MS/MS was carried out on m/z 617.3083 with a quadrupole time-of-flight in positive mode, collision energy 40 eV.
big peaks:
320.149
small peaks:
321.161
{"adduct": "[2M+Na]+", "formula": "C16H19N5O", "precursor_ion": "C32H38N10NaO2+", "fragments": "320.149 C16H19N5NaO+", "rdbe": "10"}
